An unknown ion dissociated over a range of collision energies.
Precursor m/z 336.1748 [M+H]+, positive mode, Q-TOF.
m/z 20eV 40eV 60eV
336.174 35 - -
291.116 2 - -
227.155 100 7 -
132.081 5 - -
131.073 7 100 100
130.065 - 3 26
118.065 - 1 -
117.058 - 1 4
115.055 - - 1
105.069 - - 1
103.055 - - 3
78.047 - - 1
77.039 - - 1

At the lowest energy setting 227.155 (C15H19N2+) is the base peak; at the highest, 131.073 (C9H9N+) is.
Fragments	227.155 C15H19N2+; 131.073 C9H9N+; 130.065 C9H8N+
Formula	C17H25N3O2S
Smiles	C(N1CCc2ccc(S(=O)(=O)NCC)cc21)C(C)(C)CCC#N
